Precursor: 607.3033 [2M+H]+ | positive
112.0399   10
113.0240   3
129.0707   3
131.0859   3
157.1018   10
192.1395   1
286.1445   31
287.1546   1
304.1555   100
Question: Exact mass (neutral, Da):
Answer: 303.1471
Question: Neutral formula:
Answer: C17H21NO4
Question: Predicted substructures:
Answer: carboxylic acid, amide, benzene ring
Question: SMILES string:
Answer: O=C(O)C1CC1C(=O)NCC1(c2ccccc2)CCOCC1
Question: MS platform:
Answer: Bruker timsTOF Pro 2
Question: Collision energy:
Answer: 20/40/60 eV combined
Question: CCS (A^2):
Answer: 230.4
